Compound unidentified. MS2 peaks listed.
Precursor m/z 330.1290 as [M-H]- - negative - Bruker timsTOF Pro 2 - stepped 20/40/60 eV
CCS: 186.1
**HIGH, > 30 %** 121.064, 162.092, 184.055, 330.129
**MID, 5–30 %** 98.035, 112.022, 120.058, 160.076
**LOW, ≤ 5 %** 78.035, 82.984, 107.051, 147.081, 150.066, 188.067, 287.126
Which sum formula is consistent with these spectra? C17H21N3O2S
Give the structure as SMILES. CCc1cnc(CNC(=O)NC2COc3c(C)cccc3C2)s1
